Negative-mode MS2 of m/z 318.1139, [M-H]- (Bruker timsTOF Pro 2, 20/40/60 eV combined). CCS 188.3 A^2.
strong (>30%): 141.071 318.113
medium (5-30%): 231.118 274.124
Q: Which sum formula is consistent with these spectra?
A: C20H17NO3
Q: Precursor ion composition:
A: C20H16NO3-
Q: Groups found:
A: carboxylic acid; amide; benzene ring
Q: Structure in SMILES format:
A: O=C(Cc1cccc2ccccc12)NCc1ccc(C(=O)O)cc1
